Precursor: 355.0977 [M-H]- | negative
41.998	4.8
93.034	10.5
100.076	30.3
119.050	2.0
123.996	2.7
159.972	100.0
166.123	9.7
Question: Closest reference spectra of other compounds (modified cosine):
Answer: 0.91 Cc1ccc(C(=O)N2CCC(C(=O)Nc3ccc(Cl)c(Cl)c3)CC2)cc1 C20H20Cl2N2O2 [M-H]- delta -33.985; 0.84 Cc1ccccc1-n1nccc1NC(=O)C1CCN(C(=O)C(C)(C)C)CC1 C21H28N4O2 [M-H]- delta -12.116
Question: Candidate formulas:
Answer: C12H21FN2O7S (-1.0 ppm), C17H22Cl2N2O2 (-2.4 ppm), C11H20N2O11 (-4.9 ppm), C13H22F6S2 (-4.9 ppm); 56 CHNOPSFCl formulas within 5 ppm
Question: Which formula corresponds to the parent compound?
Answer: C17H22Cl2N2O2
Question: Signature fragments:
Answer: 41.998 = cyanate
Question: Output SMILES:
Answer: CC(C)(C)C(=O)N1CCC(C(=O)Nc2ccc(Cl)c(Cl)c2)CC1
Question: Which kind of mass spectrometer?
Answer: Orbitrap ID-X
Question: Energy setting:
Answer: 60% (normalized)
